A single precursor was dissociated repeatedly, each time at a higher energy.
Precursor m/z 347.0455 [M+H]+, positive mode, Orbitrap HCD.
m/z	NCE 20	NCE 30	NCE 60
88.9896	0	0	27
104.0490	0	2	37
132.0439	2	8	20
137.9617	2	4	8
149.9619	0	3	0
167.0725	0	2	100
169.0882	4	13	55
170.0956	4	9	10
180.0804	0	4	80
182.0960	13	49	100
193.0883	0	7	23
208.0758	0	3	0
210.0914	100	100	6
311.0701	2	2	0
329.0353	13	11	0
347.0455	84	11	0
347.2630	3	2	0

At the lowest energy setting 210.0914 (C14H12NO+) is the base peak; at the highest, 167.0725 (C12H9N+) is.
Fragments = 329.0353 C16H11Cl2N4+, 210.0914 C14H12NO+, 193.0883 C14H11N+, 182.0960 C13H12N+, 180.0804 C13H10N+, 170.0956 C12H12N+, 169.0882 C12H11N+, 167.0725 C12H9N+
Formula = C16H12Cl2N4O
Smiles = O=C(Cn1nc(Cl)nc1Cl)N(c1ccccc1)c1ccccc1
